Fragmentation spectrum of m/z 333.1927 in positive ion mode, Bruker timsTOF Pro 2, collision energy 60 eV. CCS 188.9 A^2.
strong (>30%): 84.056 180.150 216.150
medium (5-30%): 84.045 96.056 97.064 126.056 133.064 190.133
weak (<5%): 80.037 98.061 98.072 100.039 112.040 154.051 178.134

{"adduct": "[M+H]+", "formula": "C17H24N4O3", "smiles": "O=C(CCN1C(=O)CCC1=O)Nc1cc(CC2CCCCC2)n[nH]1", "name": "N-[3-(cyclohexylmethyl)-1H-pyrazol-5-yl]-3-(2,5-dioxopyrrolidin-1-yl)propanamide"}
